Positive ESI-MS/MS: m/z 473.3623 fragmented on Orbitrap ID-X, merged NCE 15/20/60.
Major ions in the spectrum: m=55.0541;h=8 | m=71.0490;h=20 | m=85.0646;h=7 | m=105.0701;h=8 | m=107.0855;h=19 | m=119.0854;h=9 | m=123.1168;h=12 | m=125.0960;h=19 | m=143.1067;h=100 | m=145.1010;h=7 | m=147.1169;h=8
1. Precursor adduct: [M+H-H2O]+
2. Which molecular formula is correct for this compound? C30H50O5
3. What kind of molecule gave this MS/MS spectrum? Terpene glycosides
4. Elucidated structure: CC(C)(O)C1CCC(C)(C2C(O)CC3(C)C4CC(O)C5C(C)(C)C(O)CCC56CC46CCC23C)O1
5. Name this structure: Cycloastragenol
